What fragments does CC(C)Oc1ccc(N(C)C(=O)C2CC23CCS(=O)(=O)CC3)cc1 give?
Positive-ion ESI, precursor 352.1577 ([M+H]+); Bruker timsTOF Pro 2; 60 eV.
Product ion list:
peak_list = {151.0996: 0.058, 124.0761: 0.115, 123.0682: 0.151, 122.0606: 0.228, 109.0529: 0.939, 93.0705: 0.577, 91.0549: 0.921, 77.0396: 1.000}
